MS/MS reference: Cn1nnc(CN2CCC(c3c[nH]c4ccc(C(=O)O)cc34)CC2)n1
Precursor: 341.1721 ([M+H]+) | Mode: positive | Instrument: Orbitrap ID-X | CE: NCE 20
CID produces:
strong (>30%): 245.1285 341.1719
medium (5-30%): 227.1181 257.1284 323.1614
weak (<5%): 69.0445 71.0602 180.1243 243.1128 295.1559
